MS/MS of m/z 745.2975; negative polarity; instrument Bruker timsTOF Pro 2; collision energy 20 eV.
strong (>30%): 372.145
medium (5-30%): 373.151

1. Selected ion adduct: [2M-H]-
2. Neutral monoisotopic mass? 373.1525
3. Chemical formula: C20H23NO6
4. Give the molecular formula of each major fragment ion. 372.145 C20H22NO6-
